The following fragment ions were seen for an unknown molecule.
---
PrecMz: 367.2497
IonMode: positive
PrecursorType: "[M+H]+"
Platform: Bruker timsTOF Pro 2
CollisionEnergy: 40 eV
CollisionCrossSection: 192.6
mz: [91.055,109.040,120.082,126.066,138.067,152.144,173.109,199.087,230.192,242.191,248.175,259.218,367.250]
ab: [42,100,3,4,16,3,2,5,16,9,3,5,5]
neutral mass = 366.2420
fragments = 259.218 C17H27N2+, 242.191 C17H24N+, 230.192 C16H24N+, 199.087 C12H11N2O+, 138.067 C6H8N3O+, 126.066 C5H8N3O+, 109.040 C5H5N2O+, 91.055 C7H7+
diagnostic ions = 91.055 = benzyl/tropylium
formula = C22H30N4O
rdbe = 10
groups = amide, tertiary amine, benzene ring, piperidine, imidazole
smiles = c1cccc(CN2CCC(C3N(C(=O)c4c[nH]c(C)n4)CC3(C)C)CC2)c1
